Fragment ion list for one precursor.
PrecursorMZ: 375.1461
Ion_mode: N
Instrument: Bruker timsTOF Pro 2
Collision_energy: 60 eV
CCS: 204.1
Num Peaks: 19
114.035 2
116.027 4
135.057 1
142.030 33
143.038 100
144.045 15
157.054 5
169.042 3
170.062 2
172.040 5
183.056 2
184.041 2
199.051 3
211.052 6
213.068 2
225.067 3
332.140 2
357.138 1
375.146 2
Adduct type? [M-H]-. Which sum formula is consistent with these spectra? C21H20N4O3. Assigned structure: c1cc(C(N)=O)ccc1N1CCN(C(=O)c2cnc3cc(O)ccc3c2)CC1. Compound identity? 4-[4-(7-hydroxyquinoline-3-carbonyl)piperazin-1-yl]benzamide.
